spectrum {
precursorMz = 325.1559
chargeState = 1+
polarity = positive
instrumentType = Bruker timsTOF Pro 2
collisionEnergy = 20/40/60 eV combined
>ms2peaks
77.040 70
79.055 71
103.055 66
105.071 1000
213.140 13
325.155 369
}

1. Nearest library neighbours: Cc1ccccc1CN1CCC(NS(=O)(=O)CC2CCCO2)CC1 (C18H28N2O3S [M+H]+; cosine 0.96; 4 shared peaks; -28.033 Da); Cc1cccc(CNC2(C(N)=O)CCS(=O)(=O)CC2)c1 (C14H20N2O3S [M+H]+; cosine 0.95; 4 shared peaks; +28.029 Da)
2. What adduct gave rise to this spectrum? [M+H]+
3. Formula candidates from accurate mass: C12H20N8OS (+1.7 ppm), C10H25N6O2PS (-3.4 ppm), C10H22FN6O3P (+3.5 ppm), C19H20N2O3 (+3.8 ppm); 40 CHNOPSFCl formulas within 10 ppm
4. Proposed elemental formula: C19H20N2O3
5. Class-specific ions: 77.040 = phenyl
6. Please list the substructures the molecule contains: carboxylic acid, amide, benzene ring, pyridine
7. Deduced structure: Cc1cccc(CN(Cc2ccccn2)C(=O)C2CC2C(=O)O)c1
